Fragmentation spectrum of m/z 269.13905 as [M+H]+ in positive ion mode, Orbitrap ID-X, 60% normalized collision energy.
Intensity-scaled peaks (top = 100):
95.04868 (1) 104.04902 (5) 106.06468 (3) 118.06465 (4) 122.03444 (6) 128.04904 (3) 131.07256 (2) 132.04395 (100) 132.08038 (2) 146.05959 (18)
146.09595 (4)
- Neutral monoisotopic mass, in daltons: 268.1324
- Formula, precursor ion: C15H17N4O+
- Top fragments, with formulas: 146.09595 C10H12N+; 146.05959 C9H8NO+; 132.04395 C8H6NO+; 122.03444 C5H4N3O+; 104.04902 C7H6N+
- Ion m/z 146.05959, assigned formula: C9H8NO+
- Anyone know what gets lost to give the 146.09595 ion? C5H5N3O
- Neutral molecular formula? C15H16N4O
- Equivalents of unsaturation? 10
- Which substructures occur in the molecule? urea, benzene ring
- SMILES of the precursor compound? n1cccc(NC(=O)N2CCCCc3ccccc32)n1
